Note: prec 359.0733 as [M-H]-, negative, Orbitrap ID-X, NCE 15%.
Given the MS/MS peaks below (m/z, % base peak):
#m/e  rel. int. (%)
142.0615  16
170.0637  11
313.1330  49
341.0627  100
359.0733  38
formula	C14H19BCl2N2O4
smiles	CC(C)CC(NC(=O)CNC(=O)c1cc(Cl)ccc1Cl)B(O)O
name	Ixazomib
